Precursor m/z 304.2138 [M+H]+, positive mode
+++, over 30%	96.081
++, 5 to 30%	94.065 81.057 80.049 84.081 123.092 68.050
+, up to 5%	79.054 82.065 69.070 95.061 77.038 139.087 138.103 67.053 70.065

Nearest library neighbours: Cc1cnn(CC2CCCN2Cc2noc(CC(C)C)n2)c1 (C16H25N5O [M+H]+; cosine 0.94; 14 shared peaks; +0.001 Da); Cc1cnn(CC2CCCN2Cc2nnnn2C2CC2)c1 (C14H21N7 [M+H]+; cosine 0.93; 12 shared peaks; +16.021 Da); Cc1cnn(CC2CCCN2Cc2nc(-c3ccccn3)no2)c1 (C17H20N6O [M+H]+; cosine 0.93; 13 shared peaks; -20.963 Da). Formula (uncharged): C16H25N5O. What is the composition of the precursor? C16H26N5O+. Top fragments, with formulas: 123.092 C7H11N2+; 96.081 C6H10N+; 94.065 C6H8N+; 84.081 C5H10N+; 81.057 C5H7N+; 80.049 C5H6N+; 79.054 C6H7+; 68.050 C4H6N+. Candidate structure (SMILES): Cc1cnn(CC2CCCN2Cc2noc(C(C)(C)C)n2)c1. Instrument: Bruker timsTOF Pro 2. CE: 60 eV. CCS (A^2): 176.3.
